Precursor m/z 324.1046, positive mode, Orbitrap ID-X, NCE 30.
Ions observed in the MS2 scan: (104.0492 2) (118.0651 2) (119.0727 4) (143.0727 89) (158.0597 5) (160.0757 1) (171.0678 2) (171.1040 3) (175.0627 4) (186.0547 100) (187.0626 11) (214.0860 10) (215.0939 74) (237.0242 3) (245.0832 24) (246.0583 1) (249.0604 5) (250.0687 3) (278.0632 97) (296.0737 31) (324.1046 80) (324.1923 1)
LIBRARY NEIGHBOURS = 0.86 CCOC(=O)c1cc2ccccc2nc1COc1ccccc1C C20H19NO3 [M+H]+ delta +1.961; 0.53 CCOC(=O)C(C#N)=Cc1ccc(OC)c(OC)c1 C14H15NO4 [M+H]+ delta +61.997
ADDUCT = [M+H]+
CANDIDATE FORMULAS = C7H17F3N5O4P (+0.9 ppm), C11H13N7O5 (-1.5 ppm), C19H17NO2S (-2.1 ppm); 27 CHNOPSFCl formulas within 5 ppm
FORMULA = C19H17NO2S
PRECURSOR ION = C19H18NO2S+
FRAGMENTS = 296.0737 C17H14NO2S+; 278.0632 C17H12NOS+; 249.0604 C16H11NS+; 215.0939 C13H13NO2+; 214.0860 C13H12NO2+; 187.0626 C11H9NO2+; 186.0547 C11H8NO2+; 143.0727 C10H9N+
RDBE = 12
SMILES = CCOC(=O)c1cc2ccccc2nc1CSc1ccccc1
